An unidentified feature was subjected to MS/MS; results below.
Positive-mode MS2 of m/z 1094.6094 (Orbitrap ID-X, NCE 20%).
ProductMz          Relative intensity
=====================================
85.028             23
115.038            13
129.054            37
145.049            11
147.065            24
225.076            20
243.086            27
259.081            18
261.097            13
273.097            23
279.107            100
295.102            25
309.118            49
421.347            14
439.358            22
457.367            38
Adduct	[M+NH4]+
Formula	C53H88O22
Class	Lipids and lipid-like molecules > Prenol lipids > Triterpenoids
Np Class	Terpenoids > Triterpenoids > Oleanane triterpenoids
Smiles	CC1OC(OC2C(OC3COC(OC4CCC5(C)C(CCC6(C)C5CCC57OCC8(CCC(C)(CO)CC85)C(O)CC67C)C4(C)C)C(OC4OC(CO)C(O)C(O)C4O)C3O)OC(CO)C(O)C2O)C(O)C(O)C1O
Name	ardisicrenoside A
